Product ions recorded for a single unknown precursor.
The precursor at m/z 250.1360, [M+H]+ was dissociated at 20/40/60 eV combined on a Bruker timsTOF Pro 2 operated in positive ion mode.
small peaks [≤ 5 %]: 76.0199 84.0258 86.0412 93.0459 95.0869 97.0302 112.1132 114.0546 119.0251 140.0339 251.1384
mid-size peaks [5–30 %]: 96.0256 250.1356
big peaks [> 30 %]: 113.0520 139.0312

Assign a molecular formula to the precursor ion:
C13H17FN3O+
The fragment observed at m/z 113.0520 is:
C5H6FN2+
Which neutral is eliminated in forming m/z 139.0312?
C7H13N
Proposed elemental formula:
C13H16FN3O
Which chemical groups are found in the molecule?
urea; pyridine; aryl fluoride
Can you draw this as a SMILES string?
O=C(Nc1cncc(F)c1)N1CCC12CCCC2
Name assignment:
N-(5-fluoropyridin-3-yl)-1-azaspiro[3.4]octane-1-carboxamide
